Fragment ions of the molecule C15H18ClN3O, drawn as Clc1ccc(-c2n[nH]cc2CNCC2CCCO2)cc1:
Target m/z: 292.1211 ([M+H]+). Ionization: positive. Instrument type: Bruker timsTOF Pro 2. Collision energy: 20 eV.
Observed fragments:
strong (>30%): 102.092 191.038
medium (5-30%): 85.065
